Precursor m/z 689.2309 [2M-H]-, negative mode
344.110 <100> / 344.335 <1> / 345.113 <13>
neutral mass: 345.1188
formula: C16H18F3NO4
instrument: Bruker timsTOF Pro 2
collision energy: 20 eV
ccs: 250.0
